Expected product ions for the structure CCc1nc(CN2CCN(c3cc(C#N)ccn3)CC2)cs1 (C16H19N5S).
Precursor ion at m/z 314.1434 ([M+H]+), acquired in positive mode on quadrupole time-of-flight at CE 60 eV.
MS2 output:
     peak_mz       RA (%)   annotation
     70.9953          100
    126.0379           31      C6H8NS+
    103.0294           16      C6H3N2+
    146.0716           11      C8H8N3+
    119.0608            4      C7H7N2+
    172.0870            4    C10H10N3+
    120.0562            3      C6H6N3+
     76.0185            2       C5H2N+
    144.0565            2      C8H6N3+
Collision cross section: 182.1
